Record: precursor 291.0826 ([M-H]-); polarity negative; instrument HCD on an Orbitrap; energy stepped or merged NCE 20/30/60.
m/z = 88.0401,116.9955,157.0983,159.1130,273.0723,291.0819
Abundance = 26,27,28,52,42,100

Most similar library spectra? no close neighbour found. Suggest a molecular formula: C10H16N2O8. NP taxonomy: Amino acids and Peptides / Small peptides / Aminoacids. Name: EDTA. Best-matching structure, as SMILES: O=C(O)CN(CCN(CC(=O)O)CC(=O)O)CC(=O)O. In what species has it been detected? Perilla frutescens, Microcystis aeruginosa.
